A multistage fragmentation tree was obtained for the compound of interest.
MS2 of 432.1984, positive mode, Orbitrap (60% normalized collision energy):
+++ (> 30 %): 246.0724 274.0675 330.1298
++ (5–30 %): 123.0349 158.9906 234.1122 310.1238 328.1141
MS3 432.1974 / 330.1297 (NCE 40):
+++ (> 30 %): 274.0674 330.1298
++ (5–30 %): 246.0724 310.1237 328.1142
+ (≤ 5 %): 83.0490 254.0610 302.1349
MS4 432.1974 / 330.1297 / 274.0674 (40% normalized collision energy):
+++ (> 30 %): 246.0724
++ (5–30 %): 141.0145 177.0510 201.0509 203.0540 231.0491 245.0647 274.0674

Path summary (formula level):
C24H28F2NO4+, minus C5H10O2 gives C19H18F2NO2+, minus C4H8 gives C15H10F2NO2+
Q: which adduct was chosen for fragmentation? [M+H]+. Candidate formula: C24H27F2NO4. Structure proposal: CC1=C(C(=O)OCC2CCCO2)C(c2ccc(F)c(F)c2)C2=C(CC(C)(C)CC2=O)N1.
